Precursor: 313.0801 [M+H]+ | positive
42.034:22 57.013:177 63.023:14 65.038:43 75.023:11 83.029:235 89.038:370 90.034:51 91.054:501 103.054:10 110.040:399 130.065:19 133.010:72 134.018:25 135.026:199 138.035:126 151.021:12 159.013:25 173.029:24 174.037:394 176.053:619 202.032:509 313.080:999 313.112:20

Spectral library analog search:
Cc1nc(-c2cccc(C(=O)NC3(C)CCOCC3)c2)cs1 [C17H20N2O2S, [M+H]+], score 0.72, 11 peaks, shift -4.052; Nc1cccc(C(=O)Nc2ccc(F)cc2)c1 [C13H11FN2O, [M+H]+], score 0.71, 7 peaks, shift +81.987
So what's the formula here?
C17H13FN2OS
Peak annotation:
202.032 C11H8NOS+, 176.053 C10H10NS+, 110.040 C6H5FN+
Structural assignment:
Cc1nc(-c2ccc(C(=O)Nc3ccccc3F)cc2)cs1
Instrument:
Orbitrap ID-X, MSn scans merged into one pseudo-MS2
Collision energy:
merged NCE 20/40/45/60
